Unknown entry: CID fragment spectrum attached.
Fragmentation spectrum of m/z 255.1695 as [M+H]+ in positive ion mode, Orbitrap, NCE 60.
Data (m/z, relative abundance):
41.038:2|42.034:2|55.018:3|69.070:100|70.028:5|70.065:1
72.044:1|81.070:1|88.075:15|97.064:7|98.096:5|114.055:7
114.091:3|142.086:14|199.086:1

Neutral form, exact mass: 254.1630. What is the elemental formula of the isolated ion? C13H23N2O3+. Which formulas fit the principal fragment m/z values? 142.086 C7H12NO2+; 114.055 C5H8NO2+; 97.064 C6H9O+; 88.075 C4H10NO+; 69.070 C5H9+. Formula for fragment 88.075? C4H10NO+. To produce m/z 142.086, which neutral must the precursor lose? C6H11NO. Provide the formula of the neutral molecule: C13H22N2O3. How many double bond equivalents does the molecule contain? 4. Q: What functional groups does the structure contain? amide, morpholine. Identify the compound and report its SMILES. O=C(NCCC(=O)N1CCOCC1)C1CCCC1.
